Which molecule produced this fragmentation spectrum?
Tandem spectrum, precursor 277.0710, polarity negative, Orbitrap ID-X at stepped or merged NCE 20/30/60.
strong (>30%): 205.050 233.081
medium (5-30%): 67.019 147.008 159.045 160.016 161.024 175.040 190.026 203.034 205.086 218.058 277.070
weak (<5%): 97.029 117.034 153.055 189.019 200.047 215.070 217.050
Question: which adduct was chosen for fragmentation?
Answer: [M-H]-
Question: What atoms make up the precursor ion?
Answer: C14H13O6-
Question: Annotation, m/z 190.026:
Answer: C10H6O4-
Question: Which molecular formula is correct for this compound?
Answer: C14H14O6
Question: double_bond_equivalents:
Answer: 8
Question: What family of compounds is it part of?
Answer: 1-benzopyrans
Question: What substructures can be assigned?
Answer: carboxylic acid; methoxy; benzene ring
Question: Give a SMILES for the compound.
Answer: COc1cc(OC)c2c(=O)cc(CCC(=O)O)oc2c1
Question: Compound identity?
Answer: 3-(5,7-dimethoxy-4-oxochromen-2-yl)propanoic acid
